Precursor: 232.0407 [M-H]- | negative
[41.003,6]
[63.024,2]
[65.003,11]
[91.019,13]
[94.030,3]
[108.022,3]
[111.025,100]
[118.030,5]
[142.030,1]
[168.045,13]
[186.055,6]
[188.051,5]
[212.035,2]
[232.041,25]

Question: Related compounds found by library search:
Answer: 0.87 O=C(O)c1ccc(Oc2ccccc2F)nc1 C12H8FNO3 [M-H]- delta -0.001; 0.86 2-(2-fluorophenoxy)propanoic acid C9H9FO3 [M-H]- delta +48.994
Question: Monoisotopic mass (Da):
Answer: 233.0488
Question: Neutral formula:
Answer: C12H8FNO3
Question: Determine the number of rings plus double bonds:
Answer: 9
Question: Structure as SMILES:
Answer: O=C(O)c1ccnc(Oc2ccccc2F)c1
Question: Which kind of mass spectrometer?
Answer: Orbitrap ID-X, MSn scans merged into one pseudo-MS2
Question: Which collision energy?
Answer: merged NCE 15/20/40/60
